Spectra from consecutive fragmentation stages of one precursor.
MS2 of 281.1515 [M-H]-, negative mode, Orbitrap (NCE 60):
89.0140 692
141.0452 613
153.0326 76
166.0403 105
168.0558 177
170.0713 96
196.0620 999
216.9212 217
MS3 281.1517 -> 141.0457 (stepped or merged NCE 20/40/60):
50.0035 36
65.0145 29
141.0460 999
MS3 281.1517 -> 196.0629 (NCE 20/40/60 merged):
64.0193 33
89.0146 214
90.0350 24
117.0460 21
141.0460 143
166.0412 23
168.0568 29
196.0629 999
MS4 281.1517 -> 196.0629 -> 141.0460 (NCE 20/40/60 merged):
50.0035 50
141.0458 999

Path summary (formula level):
C15H17N6- -(C5H11N)-> C10H6N5- -(CHN3)-> C9H5N2-
1. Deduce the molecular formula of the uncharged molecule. C15H18N6
2. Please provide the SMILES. CCC(CC)Nc1ccc2nnc(-c3ccccn3)n2n1
